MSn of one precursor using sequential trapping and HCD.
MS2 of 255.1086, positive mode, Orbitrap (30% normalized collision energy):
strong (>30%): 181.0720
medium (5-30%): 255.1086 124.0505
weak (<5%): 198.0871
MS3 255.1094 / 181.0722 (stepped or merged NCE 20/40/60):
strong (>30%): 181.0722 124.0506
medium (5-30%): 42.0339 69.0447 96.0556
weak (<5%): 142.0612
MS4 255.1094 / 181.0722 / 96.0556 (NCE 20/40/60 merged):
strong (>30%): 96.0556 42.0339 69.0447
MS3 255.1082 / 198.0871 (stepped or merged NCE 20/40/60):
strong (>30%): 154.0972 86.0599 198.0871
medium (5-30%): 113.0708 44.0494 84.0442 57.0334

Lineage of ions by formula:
C10H15N4O4+, minus C3H6O2 gives C7H9N4O2+
Adduct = [M+H]+
Formula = C10H14N4O4
Smiles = Cn1c(=O)c2c(ncn2CC(O)CO)n(C)c1=O
Name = dyphylline
